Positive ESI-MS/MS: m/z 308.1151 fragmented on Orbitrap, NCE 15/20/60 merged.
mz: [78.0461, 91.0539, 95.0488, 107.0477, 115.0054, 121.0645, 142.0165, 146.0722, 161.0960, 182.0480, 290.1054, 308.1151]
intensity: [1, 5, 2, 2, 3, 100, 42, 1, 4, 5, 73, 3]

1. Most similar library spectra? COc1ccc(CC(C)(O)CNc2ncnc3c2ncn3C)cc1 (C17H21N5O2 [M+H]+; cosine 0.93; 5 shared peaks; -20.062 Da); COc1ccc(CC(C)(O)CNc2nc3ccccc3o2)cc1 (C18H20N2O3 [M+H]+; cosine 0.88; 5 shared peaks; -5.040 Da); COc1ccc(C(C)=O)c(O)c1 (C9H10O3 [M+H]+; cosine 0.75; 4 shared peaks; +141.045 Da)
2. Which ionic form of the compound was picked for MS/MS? [M+H]+
3. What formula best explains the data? C15H18ClN3O2
4. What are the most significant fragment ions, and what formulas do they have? 290.1054 C15H17ClN3O+; 182.0480 C8H9ClN3+; 161.0960 C11H13O+; 142.0165 C5H5ClN3+; 121.0645 C8H9O+; 91.0539 C7H7+
5. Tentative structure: COc1ccc(CC(C)(O)CNc2ncc(Cl)cn2)cc1
6. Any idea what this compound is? 1-[(5-Chloropyrimidin-2-yl)amino]-3-(4-methoxyphenyl)-2-methylpropan-2-ol
